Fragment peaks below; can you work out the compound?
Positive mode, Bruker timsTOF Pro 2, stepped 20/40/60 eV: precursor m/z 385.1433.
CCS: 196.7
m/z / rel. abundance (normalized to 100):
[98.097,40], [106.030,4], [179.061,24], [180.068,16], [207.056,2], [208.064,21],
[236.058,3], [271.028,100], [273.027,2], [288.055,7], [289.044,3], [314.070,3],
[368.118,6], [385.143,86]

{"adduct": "[M+H]+", "formula": "C20H21ClN4O2", "smiles": "CC1CC(N)CCN1C(=O)c1cc(-c2ccco2)n(-c2ccc(Cl)cc2)n1"}
